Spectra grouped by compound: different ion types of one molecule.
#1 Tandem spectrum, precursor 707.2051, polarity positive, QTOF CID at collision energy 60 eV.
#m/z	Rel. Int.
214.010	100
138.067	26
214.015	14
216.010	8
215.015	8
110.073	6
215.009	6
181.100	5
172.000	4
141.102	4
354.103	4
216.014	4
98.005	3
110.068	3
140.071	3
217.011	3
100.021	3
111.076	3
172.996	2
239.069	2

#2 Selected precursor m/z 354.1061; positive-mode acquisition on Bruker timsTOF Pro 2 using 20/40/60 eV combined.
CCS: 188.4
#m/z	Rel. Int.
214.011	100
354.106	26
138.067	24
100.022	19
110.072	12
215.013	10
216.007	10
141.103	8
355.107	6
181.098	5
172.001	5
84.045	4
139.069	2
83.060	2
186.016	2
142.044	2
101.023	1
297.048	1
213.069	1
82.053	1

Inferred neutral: 353.0989 from 707.2051 as [2M+H]+, 353.0988 from 354.1061 as [M+H]+
Q: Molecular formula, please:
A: C14H19N5O2S2
Q: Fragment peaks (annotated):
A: from the [M+H]+ precursor, 214.011 C7H8N3OS2+; 181.098 C9H13N2O2+; 172.001 C5H6N3S2+; 141.103 C7H13N2O+
Q: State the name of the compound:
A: N-(3-tert-butyl-1,2-oxazol-5-yl)-2-{[5-(cyclopropylamino)-1,3,4-thiadiazol-2-yl]sulfanyl}acetamide
Q: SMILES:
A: C(C)(C)(C)c1cc(NC(=O)CSc2nnc(NC3CC3)s2)on1
